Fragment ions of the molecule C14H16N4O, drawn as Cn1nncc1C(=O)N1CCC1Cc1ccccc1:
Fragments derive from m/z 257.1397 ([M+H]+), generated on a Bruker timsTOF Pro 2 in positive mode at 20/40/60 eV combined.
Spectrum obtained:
{"peaks": [[68.050, 2], [83.048, 6], [84.056, 13], [91.055, 7], [97.064, 3], [131.086, 4], [139.062, 100], [257.140, 51]]}
Collision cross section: 154.9
